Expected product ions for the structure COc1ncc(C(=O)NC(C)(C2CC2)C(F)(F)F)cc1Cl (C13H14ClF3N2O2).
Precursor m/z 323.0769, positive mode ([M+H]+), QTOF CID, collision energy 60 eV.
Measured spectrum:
mz:155.985 int:100.0 C6H3ClNO2+
mz:172.003 int:21.3
mz:142.005 int:19.7 C6H5ClNO+
mz:97.045 int:18.6 C6H6F+
mz:126.982 int:18.0 C5H2ClNO+
mz:127.990 int:17.0 C5H3ClNO+
mz:72.984 int:16.9
mz:143.013 int:11.6
mz:170.000 int:11.3 C7H5ClNO2+
mz:128.998 int:11.2
mz:77.019 int:10.4 C3H3F2+
mz:77.038 int:9.6
mz:111.995 int:8.7 C5H3ClN+
mz:114.011 int:8.4 C5H5ClN+
mz:78.033 int:6.8 C5H4N+
